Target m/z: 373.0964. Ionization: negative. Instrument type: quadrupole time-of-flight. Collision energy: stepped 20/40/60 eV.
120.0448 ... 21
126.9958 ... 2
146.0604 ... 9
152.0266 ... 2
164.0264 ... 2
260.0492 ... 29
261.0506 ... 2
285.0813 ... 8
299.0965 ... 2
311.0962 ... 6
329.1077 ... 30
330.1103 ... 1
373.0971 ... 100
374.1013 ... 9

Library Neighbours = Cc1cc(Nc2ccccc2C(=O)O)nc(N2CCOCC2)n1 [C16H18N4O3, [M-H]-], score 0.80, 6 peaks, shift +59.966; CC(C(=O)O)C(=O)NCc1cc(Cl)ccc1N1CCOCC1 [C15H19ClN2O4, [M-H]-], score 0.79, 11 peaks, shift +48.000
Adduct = [M-H]-
Neutral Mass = 374.1033
Formula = C19H19ClN2O4
Neutral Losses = CO2 (carbon dioxide) to 329.1077
Smiles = O=C(O)c1ccc(C(=O)NCc2cc(Cl)ccc2N2CCOCC2)cc1
